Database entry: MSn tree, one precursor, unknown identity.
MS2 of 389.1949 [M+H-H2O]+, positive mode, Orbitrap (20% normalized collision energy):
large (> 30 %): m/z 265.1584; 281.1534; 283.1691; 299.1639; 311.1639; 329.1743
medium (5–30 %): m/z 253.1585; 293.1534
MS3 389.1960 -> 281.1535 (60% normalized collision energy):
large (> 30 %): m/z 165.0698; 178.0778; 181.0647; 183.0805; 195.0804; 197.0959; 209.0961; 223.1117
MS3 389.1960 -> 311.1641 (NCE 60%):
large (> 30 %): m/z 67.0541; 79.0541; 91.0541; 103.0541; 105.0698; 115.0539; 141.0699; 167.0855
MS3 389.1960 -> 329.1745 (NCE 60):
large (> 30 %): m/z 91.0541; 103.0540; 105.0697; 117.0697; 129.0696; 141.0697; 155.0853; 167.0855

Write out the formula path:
C22H29O6+ -(C3H8O4)-> C19H21O2+
C22H29O6+ -(C2H6O3)-> C20H23O3+
C22H29O6+ -(C2H4O2)-> C20H25O4+
1. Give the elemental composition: C22H30O7
2. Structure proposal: C=C1C(=O)C23C(O)C1CCC2C12COC3(O)C(O)C1C(C)(C)CCC2OC(C)=O
3. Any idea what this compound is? Lasiokaurin
